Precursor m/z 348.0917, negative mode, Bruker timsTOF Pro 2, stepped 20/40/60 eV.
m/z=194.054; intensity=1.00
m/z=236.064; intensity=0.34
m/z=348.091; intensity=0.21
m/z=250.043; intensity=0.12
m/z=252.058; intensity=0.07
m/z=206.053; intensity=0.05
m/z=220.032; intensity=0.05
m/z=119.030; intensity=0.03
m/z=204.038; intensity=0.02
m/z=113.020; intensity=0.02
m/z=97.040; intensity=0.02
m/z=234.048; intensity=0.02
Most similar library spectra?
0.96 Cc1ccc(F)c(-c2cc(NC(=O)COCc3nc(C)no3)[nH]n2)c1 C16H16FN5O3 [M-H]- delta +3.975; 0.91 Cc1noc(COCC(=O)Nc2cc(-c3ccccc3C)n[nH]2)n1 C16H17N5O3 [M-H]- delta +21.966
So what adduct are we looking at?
[M-H]-
MolecularFormula:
C15H13F2N5O3
Top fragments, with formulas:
236.064 C11H8F2N3O-, 206.053 C10H6F2N3-, 194.054 C9H6F2N3-
What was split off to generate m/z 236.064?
C4H4N2O2
Identify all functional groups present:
amide, benzene ring, pyrazole, aryl fluoride
Q: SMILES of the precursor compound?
c1c(-c2cccc(F)c2F)n[nH]c1NC(=O)COCc1nc(C)no1
Compound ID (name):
N-[3-(2,3-difluorophenyl)-1H-pyrazol-5-yl]-2-[(3-methyl-1,2,4-oxadiazol-5-yl)methoxy]acetamide
